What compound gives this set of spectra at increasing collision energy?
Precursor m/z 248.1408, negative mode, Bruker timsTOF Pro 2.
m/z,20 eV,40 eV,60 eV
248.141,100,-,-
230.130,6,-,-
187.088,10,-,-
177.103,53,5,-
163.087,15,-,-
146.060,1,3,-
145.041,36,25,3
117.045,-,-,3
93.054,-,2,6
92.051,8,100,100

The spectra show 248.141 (C13H18N3O2-) as the strongest signal at low energy, with 92.051 (C6H6N-) taking its place at high energy.
Q: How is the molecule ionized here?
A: [M-H]-
Q: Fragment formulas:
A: 177.103 C10H13N2O-, 163.087 C9H11N2O-, 145.041 C8H5N2O-, 92.051 C6H6N-
Q: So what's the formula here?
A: C13H19N3O2
Q: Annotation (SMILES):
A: CCCNC(=O)c1ccccc1NC(=O)C(C)N
